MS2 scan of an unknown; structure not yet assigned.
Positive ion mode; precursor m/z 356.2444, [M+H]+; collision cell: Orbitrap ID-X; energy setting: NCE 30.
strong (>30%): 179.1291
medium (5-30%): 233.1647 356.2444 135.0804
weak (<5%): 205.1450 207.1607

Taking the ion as [M+H]+, the neutral mass is 356.2444 - 1.0073 = 355.2371 Da.
We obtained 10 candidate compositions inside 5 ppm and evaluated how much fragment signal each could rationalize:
C20H29N5O -0.2 ppm, 100%
C12H31ClFN9 -1.1 ppm, 23%
C17H30FN5O2 -3.5 ppm, 100%
C18H34N3O2P -4.9 ppm, 23%
Tied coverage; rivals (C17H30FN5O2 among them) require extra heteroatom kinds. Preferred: C20H29N5O, -0.2 ppm, RDBE 9.
Fragment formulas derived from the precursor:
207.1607 C11H19N4+, loss of C9H11NO
205.1450 C11H17N4+, loss of C9H13NO
179.1291 C9H15N4+, loss of C11H15NO
135.0804 C9H11O+, loss of C11H19N5
Putative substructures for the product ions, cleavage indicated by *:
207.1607 *CCN(CC*)c1nc(C)cc(N(C)C)n1
135.0804 *CCc1ccc(OC)cc1
Note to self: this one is COc1ccc(CCN2CCN(c3nc(C)cc(N(C)C)n3)CC2)cc1, C20H29N5O.
